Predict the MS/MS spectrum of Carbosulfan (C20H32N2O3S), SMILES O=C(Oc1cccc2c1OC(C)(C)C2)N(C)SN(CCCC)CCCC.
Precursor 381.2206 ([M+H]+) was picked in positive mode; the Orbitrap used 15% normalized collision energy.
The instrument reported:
DOMINANT (above 30% of base peak)	118.0683 [C5H12NS+],128.1432 [C8H18N+],160.1154 [C8H18NS+]
INTERMEDIATE (5-30%)	76.0212,79.0208,165.0911 [C10H13O2+],195.0475,201.1391,222.1131 [C12H16NO3+],381.2223 [C20H33N2O3S+]
